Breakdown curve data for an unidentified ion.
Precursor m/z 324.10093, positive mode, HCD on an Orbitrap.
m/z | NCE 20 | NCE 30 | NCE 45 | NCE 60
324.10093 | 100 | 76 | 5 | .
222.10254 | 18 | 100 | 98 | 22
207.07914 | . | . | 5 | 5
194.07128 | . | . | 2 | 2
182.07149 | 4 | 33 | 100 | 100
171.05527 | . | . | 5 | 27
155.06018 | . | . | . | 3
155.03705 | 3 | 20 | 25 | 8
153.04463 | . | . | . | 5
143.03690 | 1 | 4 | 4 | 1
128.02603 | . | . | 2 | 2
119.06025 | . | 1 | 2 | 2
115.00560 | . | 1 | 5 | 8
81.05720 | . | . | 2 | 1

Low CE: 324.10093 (C17H15ClN5+) most intense. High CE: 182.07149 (C11H8N3+) most intense.
1. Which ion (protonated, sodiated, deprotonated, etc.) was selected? [M+H]+
2. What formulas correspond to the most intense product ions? 222.10254 C14H12N3+; 182.07149 C11H8N3+; 171.05527 C7H10ClN3+; 155.03705 C7H8ClN2+
3. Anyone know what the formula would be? C17H14ClN5
4. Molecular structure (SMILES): N#Cc1cc(N2CC(Cn3cc(Cl)cn3)C2)nc2ccccc12
5. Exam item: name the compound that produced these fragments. 2-{3-[(4-chloro-1H-pyrazol-1-yl)methyl]azetidin-1-yl}quinoline-4-carbonitrile
